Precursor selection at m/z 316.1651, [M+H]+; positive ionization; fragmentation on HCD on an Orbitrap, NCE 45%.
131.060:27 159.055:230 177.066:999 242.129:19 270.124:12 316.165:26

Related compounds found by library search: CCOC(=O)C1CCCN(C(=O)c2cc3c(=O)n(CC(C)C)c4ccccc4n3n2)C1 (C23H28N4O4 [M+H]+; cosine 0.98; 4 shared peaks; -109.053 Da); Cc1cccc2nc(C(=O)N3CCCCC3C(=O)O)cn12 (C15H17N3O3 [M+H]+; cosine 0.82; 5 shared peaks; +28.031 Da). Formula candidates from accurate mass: C17H21N3O3 (-1.5 ppm), C8H23FN7O3P (-1.8 ppm), C17H24ClF2N (+4.1 ppm); 17 CHNOPSFCl formulas within 5 ppm. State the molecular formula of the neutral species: C17H21N3O3. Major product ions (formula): 159.055 C9H7N2O+. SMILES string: CCOC(=O)C1CCN(C(=O)c2cn3cc(C)ccc3n2)CC1.
